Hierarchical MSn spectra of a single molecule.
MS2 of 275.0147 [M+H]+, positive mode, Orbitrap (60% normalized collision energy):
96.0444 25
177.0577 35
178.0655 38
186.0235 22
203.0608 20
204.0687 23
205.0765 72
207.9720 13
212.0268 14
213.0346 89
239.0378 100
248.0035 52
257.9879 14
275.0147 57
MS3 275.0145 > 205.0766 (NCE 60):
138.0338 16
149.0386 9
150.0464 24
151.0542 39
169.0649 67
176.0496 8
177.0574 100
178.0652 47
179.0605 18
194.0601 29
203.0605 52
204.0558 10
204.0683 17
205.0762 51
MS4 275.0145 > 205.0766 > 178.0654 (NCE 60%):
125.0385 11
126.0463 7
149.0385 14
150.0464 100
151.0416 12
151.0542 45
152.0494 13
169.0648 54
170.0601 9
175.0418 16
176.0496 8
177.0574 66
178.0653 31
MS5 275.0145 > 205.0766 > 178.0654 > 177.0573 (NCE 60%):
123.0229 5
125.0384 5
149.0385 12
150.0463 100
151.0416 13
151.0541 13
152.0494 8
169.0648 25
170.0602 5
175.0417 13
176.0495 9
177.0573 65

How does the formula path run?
C14H9Cl2N2+ -(Cl2)-> C14H9N2+ -(CHN)-> C13H8N+ -(H)-> C13H7N+
Question: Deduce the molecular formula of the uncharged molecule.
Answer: C14H8Cl2N2
Question: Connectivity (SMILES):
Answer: N#CC(=Cc1cc(Cl)cc(Cl)c1)c1cccnc1
